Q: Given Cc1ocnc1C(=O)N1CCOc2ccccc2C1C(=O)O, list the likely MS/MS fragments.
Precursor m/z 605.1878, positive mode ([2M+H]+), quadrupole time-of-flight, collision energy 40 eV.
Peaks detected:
w [≤ 5 %]: 110.025 [C5H4NO2+]	133.029 [C8H5O2+]	148.078 [C9H10NO+] | m [5–30 %]: 285.088 [C15H13N2O4+]	303.098 [C15H15N2O5+] | s [> 30 %]: 153.066 [C7H9N2O2+]	257.092 [C14H13N2O3+]
